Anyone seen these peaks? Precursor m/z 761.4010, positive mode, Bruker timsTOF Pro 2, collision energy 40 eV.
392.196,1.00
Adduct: [2M+Na]+
Formula: C21H27N3O3
